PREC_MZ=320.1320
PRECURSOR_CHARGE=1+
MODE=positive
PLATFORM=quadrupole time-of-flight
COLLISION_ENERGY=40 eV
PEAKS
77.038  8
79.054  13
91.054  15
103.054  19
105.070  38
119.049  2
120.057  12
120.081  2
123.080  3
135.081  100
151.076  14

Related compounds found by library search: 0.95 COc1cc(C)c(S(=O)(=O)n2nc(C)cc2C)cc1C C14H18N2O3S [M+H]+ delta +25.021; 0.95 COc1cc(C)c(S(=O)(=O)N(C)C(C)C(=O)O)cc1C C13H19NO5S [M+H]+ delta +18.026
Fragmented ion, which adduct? [M+H]+
Neutral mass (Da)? 319.1242
Molecular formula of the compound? C17H21NO3S
Give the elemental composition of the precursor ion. C17H22NO3S+
Anything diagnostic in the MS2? 91.054 = benzyl/tropylium, 77.038 = phenyl
Structural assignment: COc1cc(C)c(S(=O)(=O)NCCc2ccccc2)cc1C
